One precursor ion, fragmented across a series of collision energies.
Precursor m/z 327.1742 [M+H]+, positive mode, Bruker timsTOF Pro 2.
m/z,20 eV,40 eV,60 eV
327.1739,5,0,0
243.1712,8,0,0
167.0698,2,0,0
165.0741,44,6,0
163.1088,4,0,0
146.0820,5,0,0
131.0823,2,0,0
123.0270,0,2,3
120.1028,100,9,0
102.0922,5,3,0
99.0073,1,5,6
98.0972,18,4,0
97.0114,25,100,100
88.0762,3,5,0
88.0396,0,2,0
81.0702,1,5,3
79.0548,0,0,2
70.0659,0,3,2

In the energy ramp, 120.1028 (C5H14NO2+) starts as the base peak and 97.0114 (C5H5S+) ends as it.
FRAGMENTS	165.0741 C10H13S+; 120.1028 C5H14NO2+; 98.0972 C6H12N+; 97.0114 C5H5S+
FORMULA	C16H26N2O3S
SMILES	C(O)(COC)CN(C)C(=O)NC(c1cccs1)C1CCCC1
